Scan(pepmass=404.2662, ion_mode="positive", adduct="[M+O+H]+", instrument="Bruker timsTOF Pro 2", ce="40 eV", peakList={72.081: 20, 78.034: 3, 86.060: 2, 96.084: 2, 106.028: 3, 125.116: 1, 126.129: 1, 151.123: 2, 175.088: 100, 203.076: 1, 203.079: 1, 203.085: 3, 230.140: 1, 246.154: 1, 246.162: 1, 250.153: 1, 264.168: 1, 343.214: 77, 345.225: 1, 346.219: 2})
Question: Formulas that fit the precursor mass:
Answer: C13H35ClFN9O (+0.8 ppm), C21H33N5O2 (+1.5 ppm), C19H38N3O3P (-2.8 ppm), C16H31F2N9 (-7.8 ppm), C21H38FNO2S (+8.5 ppm); 20 CHNOPSFCl formulas within 10 ppm
Question: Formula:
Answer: C21H33N5O2
Question: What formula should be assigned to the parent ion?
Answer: C21H34N5O3+
Question: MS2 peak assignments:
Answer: 343.214 C19H27N4O2+; 175.088 C10H11N2O+; 72.081 C4H10N+
Question: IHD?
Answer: 8
Question: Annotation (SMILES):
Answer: CN(C)CCN1CCC(CNC(=O)C2CCCN2C(=O)c2ccccn2)CC1
